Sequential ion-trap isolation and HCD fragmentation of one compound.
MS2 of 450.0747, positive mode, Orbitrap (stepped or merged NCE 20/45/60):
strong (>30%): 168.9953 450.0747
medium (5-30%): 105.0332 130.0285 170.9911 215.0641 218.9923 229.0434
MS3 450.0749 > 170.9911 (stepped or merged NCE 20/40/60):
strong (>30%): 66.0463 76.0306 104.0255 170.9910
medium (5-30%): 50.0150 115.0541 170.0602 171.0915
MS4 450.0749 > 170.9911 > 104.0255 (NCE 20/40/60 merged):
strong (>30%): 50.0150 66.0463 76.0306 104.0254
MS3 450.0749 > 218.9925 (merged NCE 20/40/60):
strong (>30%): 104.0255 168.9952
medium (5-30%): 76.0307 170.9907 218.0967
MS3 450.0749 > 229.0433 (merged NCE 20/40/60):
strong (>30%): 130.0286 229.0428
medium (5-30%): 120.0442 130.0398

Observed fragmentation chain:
C20H18F2N3O3S2+ -(C13H14FN3OS)-> C7H4FO2S+ -(FOS)-> C7H4O+
C20H18F2N3O3S2+ -(C12H13N3S)-> C8H5F2O3S+
C20H18F2N3O3S2+ -(C8H9F2NO2S)-> C12H9N2OS+
1. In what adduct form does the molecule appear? [M+H]+
2. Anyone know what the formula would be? C20H17F2N3O3S2
3. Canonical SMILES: Cc1ccc(-n2nc3c(c2NC(=O)c2ccccc2S(=O)(=O)C(F)F)CSC3)cc1
